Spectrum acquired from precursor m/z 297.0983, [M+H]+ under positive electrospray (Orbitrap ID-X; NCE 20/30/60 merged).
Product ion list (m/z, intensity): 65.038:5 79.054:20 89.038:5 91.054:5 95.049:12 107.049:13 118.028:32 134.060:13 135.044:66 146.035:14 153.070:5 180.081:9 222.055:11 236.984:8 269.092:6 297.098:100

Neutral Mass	296.0909
Diagnostic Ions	91.054 = benzyl/tropylium
Formula	C15H12N4O3
Rdbe	12
Groups	carboxylic acid, amide, benzene ring
Smiles	O=C(O)c1cccc(CNC(=O)c2ccc3n[nH]nc3c2)c1
